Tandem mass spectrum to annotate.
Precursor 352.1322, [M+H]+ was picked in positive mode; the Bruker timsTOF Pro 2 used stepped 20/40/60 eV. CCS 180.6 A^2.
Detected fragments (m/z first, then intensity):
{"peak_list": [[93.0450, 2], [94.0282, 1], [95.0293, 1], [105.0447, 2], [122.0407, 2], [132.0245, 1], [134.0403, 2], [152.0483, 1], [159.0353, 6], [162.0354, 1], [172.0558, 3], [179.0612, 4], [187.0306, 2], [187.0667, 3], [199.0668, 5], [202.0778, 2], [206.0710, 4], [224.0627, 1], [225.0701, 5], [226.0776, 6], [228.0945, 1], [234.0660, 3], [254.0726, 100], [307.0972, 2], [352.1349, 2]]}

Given [M+H]+, one obtains M = 352.1322 - 1.0073 = 351.1249 Da.
With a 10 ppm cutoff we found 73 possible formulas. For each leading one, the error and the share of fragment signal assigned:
C11H22ClN7O2S +1.4 ppm, 91%
C17H14FN7O +1.5 ppm, 95%
C10H22N7O3PS +1.9 ppm, 94%
The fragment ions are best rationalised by C17H14FN7O (delta +1.5 ppm, RDBE 14).
Fragment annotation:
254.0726 C14H9FN3O+, loss of C3H6N4
234.0660 C14H8N3O+, loss of C3H7FN4
226.0776 C13H9FN3+, loss of C4H6N4O
206.0710 C13H8N3+, loss of C4H7FN4O
159.0353 C9H4FN2+, loss of C8H11N5O
The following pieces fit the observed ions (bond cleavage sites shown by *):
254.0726 *C(=O)c1cnn(-c2ccccc2F)c1-n1cccc1
234.0660 *C(=O)c1cnn(-c2ccccc2*)c1-n1cccc1
226.0776 *c1cnn(-c2ccccc2F)c1-n1cccc1
206.0710 *c1ccccc1-n1ncc(*)c1-n1cccc1
Record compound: 1-(2-fluorophenyl)-5-(1H-pyrrol-1-yl)-N-[(1H-1,2,3-triazol-4-yl)methyl]-1H-pyrazole-4-carboxamide [C17H14FN7O] O=C(NCc1c[nH]nn1)c1cnn(-c2ccccc2F)c1-n1cccc1
